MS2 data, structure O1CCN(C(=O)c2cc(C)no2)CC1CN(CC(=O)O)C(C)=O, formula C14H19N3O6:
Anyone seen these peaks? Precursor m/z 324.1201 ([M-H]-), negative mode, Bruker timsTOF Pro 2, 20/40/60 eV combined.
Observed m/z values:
low abundance [<5%]: 86.0243 [C3H4NO2-] 169.0612 [C7H9N2O3-]. less abundant [5-30%]: 72.0463 [C3H6NO-] 126.0195 [C5H4NO3-]. abundant [>30%]: 282.1105 [C12H16N3O5-] 324.1214 [C14H18N3O6-].
CCS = 170.5
